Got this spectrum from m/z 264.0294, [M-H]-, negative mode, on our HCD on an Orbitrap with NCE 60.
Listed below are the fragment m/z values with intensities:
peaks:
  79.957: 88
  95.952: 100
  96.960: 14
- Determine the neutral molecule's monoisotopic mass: 265.0369
- Candidate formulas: C5H13F2N3O3S2 (+0.1 ppm), C7H11N3O6S (-0.7 ppm), C10H7F4NO3 (+1.8 ppm), C8H12FN3O2S2 (+4.5 ppm); 18 CHNOPSFCl formulas within 5 ppm
- Formula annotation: C7H11N3O6S
- List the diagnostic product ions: 96.960 = hydrogen sulfate, 79.957 = SO3 radical anion
- Translate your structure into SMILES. NC(=O)C1CCC2CN1C(=O)N2OS(=O)(=O)O
- Identity: Avibactam
